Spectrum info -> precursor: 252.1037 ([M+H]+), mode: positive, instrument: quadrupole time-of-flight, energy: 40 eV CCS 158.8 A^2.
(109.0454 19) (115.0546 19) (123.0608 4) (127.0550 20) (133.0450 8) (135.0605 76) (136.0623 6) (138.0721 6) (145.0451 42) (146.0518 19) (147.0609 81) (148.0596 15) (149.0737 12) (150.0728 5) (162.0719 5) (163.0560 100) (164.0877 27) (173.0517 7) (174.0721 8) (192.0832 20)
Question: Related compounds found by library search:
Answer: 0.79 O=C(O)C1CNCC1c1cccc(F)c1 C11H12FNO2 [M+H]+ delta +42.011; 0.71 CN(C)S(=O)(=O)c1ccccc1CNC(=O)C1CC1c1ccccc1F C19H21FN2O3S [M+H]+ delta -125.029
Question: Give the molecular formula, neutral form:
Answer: C13H14FNO3
Question: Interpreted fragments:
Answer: 163.0560 C10H8FO+; 147.0609 C10H8F+; 135.0605 C9H8F+
Question: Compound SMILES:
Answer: CC(=O)N1CC(C(=O)O)C(c2cccc(F)c2)C1
Question: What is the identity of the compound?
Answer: rac-(3R,4S)-1-acetyl-4-(3-fluorophenyl)pyrrolidine-3-carboxylic acid
